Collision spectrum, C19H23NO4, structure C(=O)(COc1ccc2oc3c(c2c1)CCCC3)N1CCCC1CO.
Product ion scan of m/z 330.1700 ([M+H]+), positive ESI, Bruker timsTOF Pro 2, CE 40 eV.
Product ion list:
abundant, above 30% of base peak	201.0917 [C13H13O2+] 188.0836 [C12H12O2+] 173.0968 [C12H13O+] 171.0810 [C12H11O+] 160.0525 [C10H8O2+] 114.0917 [C6H12NO+]
less abundant, 5-30%	187.0758 [C12H11O2+] 173.0609 [C11H9O2+] 145.0651 [C10H9O+] 125.0842 [C7H11NO+] 112.0761 [C6H10NO+] 102.0917 [C5H12NO+] 100.0762 [C5H10NO+] 87.0681 [C4H9NO+] 84.0810 [C5H10N+]
low abundance, below 5%	199.0868 145.1016 [C11H13+]
Ion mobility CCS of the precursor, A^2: 186.4
